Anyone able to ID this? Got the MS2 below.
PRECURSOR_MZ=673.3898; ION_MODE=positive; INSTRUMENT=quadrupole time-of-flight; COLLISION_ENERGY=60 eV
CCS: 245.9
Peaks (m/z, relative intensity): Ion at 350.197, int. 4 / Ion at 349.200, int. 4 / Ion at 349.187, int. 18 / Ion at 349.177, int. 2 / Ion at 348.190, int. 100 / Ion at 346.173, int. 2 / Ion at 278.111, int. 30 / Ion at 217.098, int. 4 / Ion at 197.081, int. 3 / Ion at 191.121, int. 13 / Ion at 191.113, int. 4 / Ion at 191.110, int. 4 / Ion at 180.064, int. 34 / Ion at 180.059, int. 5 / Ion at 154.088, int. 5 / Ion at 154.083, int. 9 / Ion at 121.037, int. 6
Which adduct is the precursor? [2M+Na]+. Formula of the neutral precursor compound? C16H27N3O4. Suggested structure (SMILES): CCC(CC)c1cc(CNC(=O)NCC2CCC(CO)O2)on1.
